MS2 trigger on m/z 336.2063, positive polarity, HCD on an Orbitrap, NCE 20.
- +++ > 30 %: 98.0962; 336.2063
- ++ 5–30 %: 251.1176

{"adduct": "[M+H]+", "candidate_formulas": "C13H29N5O3S (-0.3 ppm), C11H23F2N9O (-1.0 ppm), C21H25N3O (-2.2 ppm), C15H30ClN3O3 (+4.3 ppm), C8H24F3N9O2 (-4.4 ppm); 10 CHNOPSFCl formulas within 5 ppm", "formula": "C21H25N3O", "fragments": "251.1176 C16H15N2O+; 98.0962 C6H12N+", "smiles": "c1ccc(OCCn2c(CN3CCCCC3)nc3ccccc32)cc1"}
